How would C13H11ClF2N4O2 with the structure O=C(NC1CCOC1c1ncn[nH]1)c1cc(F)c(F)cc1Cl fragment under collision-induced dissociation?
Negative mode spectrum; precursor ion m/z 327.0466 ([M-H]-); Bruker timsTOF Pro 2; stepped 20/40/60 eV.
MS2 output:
96.0207	4	C3H2N3O-
106.0408	8	C5H4N3-
108.0560	6	C5H6N3-
136.0520	3	C6H6N3O-
146.9820	5	C6H2ClF2-
179.0577	100	C7H7N4O2-
327.0462	98	C13H10ClF2N4O2-
Collision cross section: 170.9
